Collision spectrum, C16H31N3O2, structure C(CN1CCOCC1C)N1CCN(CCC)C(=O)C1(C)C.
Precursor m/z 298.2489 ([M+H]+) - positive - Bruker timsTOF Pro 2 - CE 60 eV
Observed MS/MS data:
m/z;Int.;Annotation
69.034;37;C4H5O+
70.065;135;C4H8N+
82.065;35;C5H8N+
84.081;97;C5H10N+
98.097;71;C6H12N+
112.076;999;C6H10NO+
128.108;947;C7H14NO+
154.123;952;C9H16NO+
CCS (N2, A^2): 171.8
